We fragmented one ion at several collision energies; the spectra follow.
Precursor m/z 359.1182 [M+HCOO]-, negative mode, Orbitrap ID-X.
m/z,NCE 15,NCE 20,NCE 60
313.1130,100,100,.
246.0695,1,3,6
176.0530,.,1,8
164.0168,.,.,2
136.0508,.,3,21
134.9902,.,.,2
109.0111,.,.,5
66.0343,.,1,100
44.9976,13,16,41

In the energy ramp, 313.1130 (C16H17N4OS-) starts as the base peak and 66.0343 (C4H4N-) ends as it.
1. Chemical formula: C16H18N4OS
2. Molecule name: EiM08-39301
3. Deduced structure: Cc1n[nH]c(C)c1NC(=O)CC(c1ccsc1)n1cccc1
